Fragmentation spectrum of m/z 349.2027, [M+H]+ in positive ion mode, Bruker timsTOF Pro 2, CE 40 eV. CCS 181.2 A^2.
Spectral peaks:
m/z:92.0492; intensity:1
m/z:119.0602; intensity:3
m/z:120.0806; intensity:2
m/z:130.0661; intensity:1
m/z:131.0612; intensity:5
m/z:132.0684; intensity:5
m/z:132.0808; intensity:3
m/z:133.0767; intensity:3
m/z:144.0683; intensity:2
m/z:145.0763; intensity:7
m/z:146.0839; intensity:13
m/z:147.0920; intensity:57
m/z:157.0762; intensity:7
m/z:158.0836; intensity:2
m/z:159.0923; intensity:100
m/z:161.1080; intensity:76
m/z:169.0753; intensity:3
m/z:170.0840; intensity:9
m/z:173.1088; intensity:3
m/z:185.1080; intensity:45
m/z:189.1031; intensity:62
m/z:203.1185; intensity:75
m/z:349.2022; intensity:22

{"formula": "C21H24N4O", "groups": "alcohol; benzene ring; imidazole", "smiles": "CCc1nc2ccccc2n1CC(O)Cn1cnc2cc(C)c(C)cc21"}
